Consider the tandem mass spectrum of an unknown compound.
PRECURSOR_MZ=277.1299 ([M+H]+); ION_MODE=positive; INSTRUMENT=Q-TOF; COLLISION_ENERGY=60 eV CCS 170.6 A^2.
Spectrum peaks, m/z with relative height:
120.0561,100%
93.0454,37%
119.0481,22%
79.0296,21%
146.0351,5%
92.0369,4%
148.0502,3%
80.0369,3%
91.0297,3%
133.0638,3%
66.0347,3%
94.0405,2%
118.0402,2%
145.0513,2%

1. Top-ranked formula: C13H16N4O3
2. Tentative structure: CCCCC(NC(=O)c1cnc2cccnn12)C(=O)O
